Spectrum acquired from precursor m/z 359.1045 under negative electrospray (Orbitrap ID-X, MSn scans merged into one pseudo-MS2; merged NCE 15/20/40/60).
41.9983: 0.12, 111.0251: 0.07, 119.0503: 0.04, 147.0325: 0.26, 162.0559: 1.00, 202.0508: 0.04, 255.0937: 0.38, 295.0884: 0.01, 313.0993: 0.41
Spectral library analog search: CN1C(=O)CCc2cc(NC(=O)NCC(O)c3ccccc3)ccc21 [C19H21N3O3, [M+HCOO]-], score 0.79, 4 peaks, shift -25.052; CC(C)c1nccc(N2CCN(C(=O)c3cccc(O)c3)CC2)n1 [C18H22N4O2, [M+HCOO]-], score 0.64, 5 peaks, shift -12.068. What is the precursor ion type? [M+HCOO]-. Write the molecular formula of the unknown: C17H15FN2O3. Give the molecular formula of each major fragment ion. 313.0993 C17H14FN2O3-, 255.0937 C15H12FN2O-, 202.0508 C11H8NO3-, 162.0559 C9H8NO2-, 147.0325 C8H5NO2-, 119.0503 C8H7O-, 41.9983 CNO-. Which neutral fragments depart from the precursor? CH2O2 (formic acid from the adduct) to 313.0993. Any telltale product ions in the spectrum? 41.9983 = cyanate. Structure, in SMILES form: O=C(COc1cccc2c1CCNC2=O)Nc1ccc(F)cc1.
